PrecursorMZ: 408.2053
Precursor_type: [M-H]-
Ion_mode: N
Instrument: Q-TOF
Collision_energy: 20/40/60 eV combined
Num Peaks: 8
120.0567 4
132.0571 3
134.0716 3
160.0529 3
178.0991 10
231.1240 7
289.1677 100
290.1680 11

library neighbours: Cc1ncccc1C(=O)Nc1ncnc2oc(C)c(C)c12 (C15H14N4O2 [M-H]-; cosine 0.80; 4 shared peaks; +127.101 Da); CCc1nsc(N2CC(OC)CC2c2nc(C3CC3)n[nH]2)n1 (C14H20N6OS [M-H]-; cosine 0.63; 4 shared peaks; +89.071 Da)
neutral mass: 409.2114
candidate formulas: C11H30ClF2N9O3 (-0.6 ppm), C22H27N5O3 (+2.9 ppm), C18H31F3N3O2P (+4.8 ppm), C20H26F3N5O (+8.9 ppm); 67 CHNOPSFCl formulas within 10 ppm
formula: C22H27N5O3
name: N4-[6-(morpholin-4-yl)pyridin-3-yl]-N1-phenylpiperidine-1,4-dicarboxamide
smiles: O=C(Nc1ccc(N2CCOCC2)nc1)C1CCN(C(=O)Nc2ccccc2)CC1
